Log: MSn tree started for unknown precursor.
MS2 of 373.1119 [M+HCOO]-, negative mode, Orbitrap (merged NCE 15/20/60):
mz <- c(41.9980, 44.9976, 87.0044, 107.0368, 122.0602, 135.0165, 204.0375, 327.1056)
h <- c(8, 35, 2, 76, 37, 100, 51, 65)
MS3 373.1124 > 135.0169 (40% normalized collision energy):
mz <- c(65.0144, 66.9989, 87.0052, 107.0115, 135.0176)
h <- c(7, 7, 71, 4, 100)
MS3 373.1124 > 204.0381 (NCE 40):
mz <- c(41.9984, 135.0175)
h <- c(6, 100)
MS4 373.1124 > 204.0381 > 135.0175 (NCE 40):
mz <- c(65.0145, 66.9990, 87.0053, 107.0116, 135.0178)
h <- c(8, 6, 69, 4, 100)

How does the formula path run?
C15H16F3N4O4- -(C11H14N2O4)-> C4H2F3N2-
Formula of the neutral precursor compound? C14H15F3N4O2
Molecular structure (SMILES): COc1cccc(NC(=O)NCCn2ccc(C(F)(F)F)n2)c1
